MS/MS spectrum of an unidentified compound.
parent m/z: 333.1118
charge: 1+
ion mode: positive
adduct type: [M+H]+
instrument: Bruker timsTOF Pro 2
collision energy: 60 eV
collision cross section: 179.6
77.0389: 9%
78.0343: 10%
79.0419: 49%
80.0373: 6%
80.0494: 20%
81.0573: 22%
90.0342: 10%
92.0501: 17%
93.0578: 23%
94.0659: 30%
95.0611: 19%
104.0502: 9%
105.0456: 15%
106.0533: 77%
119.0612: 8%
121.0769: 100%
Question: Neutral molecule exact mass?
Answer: 332.1040
Question: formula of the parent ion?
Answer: C16H18ClN4O2+
Question: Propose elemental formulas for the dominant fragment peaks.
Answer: 121.0769 C7H9N2+, 106.0533 C6H6N2+, 105.0456 C6H5N2+, 95.0611 C5H7N2+, 92.0501 C6H6N+, 90.0342 C6H4N+, 80.0494 C5H6N+, 79.0419 C5H5N+
Question: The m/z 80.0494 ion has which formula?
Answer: C5H6N+
Question: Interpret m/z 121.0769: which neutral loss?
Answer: C9H9ClN2O2
Question: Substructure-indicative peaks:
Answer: 77.0389 = phenyl
Question: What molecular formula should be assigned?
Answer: C16H17ClN4O2
Question: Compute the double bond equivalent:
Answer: 10
Question: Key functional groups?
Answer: amide; aniline nitrogen; benzene ring; pyridine; aryl chloride
Question: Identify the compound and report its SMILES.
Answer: CC(=O)Nc1ccc(NC(=O)c2cc(N(C)C)ccn2)c(Cl)c1
